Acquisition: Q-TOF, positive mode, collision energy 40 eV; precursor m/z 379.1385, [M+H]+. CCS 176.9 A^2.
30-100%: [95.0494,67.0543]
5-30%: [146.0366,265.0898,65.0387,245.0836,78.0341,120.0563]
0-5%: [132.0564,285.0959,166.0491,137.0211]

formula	C18H17F3N4O2
smiles	CC(C)C#CC(=O)N1CCC(c2nc(-c3ccccn3)no2)(C(F)(F)F)C1
name	4-methyl-1-{3-[3-(pyridin-2-yl)-1,2,4-oxadiazol-5-yl]-3-(trifluoromethyl)pyrrolidin-1-yl}pent-2-yn-1-one
